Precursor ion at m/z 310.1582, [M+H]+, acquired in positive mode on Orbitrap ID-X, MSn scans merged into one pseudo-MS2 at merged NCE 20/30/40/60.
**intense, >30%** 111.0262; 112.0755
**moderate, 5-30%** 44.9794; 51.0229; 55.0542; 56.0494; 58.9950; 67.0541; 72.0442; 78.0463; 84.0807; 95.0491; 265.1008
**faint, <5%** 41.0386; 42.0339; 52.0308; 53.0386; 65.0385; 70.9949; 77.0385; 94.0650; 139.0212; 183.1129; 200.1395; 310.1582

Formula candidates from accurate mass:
C15H23N3O2S (-0.6 ppm), C14H25ClFNO3 (+0.7 ppm), C13H25FNO4P (+1.3 ppm), C23H19N (-2.7 ppm), C12H21F2N3O4 (+2.9 ppm); 13 CHNOPSFCl formulas within 5 ppm
Top-ranked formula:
C15H23N3O2S
Give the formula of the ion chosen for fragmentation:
C15H24N3O2S+
Peaks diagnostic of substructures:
84.0807 = tetrahydropyridinium (piperidine type)
Degree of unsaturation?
6
List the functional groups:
amide; urea; piperidine; thiophene
Putative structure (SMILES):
Cc1ccc(CNC(=O)C2CCN(C(=O)N(C)C)CC2)s1
